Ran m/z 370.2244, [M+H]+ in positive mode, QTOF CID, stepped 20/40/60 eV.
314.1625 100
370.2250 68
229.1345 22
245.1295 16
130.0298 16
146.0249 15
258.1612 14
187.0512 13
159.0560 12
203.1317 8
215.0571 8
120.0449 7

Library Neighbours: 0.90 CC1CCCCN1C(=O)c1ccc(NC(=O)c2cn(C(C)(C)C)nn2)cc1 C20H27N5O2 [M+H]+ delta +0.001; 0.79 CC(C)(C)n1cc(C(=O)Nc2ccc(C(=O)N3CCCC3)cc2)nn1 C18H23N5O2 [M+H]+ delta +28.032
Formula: C20H27N5O2
Fragments: 314.1625 C16H20N5O2+, 245.1295 C14H17N2O2+, 229.1345 C14H17N2O+
Groups: amide, benzene ring
Smiles: CC(C)(C)n1cc(C(=O)Nc2ccc(C(=O)N3CCCCCC3)cc2)nn1
Name: N-[4-(azepane-1-carbonyl)phenyl]-1-tert-butyl-1H-1,2,3-triazole-4-carboxamide
